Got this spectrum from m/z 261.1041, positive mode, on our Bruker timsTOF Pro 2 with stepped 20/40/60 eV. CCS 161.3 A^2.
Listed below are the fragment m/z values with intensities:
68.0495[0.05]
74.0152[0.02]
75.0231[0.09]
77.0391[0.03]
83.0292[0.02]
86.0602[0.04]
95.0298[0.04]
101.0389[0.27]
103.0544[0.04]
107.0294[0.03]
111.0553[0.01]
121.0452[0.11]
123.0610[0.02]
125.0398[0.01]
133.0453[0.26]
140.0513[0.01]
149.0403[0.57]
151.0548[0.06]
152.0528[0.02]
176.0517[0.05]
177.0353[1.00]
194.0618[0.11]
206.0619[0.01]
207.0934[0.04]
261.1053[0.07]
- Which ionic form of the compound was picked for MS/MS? [M+H]+
- How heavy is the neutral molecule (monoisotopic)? 260.0961
- Report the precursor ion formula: C14H14FN2O2+
- Main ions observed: 177.0353 C10H6FO2+; 149.0403 C9H6FO+; 101.0389 C8H5+
- Write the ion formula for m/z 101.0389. C8H5+
- The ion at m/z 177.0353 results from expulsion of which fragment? C4H8N2
- Which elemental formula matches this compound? C14H13FN2O2
- Calculate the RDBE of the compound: 9
- Substructures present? amide, nitrile, benzene ring, aryl fluoride
- Proposed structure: CC(C#N)CNC(=O)C1=Cc2cc(F)ccc2OC1
- What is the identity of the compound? N-(2-cyano-2-methylethyl)-6-fluoro-2H-chromene-3-carboxamide
